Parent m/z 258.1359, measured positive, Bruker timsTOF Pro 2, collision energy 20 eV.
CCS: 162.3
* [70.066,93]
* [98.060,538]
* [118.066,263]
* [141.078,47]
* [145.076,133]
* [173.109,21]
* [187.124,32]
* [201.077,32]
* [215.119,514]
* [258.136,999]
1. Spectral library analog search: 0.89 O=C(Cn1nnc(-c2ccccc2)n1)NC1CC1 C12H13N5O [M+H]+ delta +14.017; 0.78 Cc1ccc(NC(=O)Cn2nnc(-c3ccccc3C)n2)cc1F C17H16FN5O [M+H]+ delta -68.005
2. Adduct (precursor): [M+H]+
3. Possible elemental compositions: C13H15N5O (+3.7 ppm), C7H17F2N5O3 (-5.1 ppm), C8H21FN3O3P (-7.1 ppm); 13 CHNOPSFCl formulas within 10 ppm
4. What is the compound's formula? C13H15N5O
5. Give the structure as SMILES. c1cc(-c2nnn(CC(=O)NC3CC3)n2)ccc1C
